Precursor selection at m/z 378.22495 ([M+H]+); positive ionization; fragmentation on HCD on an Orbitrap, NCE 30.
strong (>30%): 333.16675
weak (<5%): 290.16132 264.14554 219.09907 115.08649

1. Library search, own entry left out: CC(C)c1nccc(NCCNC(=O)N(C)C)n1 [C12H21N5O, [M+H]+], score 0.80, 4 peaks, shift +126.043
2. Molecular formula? C17H27N7O3
3. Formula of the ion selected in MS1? C17H28N7O3+
4. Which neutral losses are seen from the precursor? C2H7N (dimethylamine or ethylamine) to 333.16675
5. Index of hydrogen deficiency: 8
6. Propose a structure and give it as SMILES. CN(C)C(=O)NCCN(C)c1ncnc2c1ncn2CC(O)C1CCCO1
